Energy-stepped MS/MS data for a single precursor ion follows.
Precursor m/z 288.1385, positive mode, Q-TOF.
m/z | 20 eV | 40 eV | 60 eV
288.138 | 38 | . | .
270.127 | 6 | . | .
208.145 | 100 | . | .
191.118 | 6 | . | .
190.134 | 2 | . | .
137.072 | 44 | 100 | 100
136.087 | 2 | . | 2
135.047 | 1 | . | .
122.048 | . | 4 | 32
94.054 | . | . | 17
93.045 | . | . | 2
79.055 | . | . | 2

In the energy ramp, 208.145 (C11H18N3O+) starts as the base peak and 137.072 (C7H9N2O+) ends as it.
ADDUCT	[M+H]+
FRAGMENTS	208.145 C11H18N3O+; 137.072 C7H9N2O+; 122.048 C6H6N2O+; 94.054 C5H6N2+
FORMULA	C12H21N3O3S
SMILES	CC(C)c1cc(C(=O)NCC(C)(C)S(C)(=O)=O)n[nH]1
